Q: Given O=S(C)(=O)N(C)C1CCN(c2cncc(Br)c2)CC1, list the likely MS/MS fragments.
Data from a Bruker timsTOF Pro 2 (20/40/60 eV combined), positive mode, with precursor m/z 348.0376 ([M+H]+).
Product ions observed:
348.039 100%, 239.019 23%, 211.994 31%, 210.987 56%, 196.971 11%, 186.981 14%, 186.969 13%, 184.977 26%, 183.976 9%, 133.076 16%, 132.068 7%
Collision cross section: 170.8
